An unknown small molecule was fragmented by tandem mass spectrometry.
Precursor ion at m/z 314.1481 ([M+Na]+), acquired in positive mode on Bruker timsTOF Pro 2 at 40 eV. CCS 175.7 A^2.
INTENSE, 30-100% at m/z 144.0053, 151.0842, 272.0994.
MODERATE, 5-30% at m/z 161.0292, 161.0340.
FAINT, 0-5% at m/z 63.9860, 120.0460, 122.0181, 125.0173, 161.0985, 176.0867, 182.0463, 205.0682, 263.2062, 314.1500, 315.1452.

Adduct [M+Na]+ -> M = 314.1481 - 22.9892 = 291.1589 Da
14 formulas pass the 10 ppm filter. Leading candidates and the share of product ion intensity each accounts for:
C15H21N3O3 +2.0 ppm, 92%
C13H26NO4P -3.7 ppm, 56%
C10H22ClN7O +5.0 ppm, 93%
C9H22N7O2P +5.6 ppm, 60%
Fragment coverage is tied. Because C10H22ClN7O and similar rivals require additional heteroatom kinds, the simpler C15H21N3O3 is chosen (+2.0 ppm; RDBE 7).
Here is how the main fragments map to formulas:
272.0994 C12H15N3NaO3+, loss of propene (C3H6)
161.0340 C8H5N2O2+, loss of C7H16NNaO
151.0842 C6H12N2NaO+, loss of C9H9NO2
144.0053 C6H3NNaO2+, loss of C9H18N2O
Our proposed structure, CC(C)Oc1ncccc1C(=O)NC1CCCCNC1=O, matches the formula C15H21N3O3.
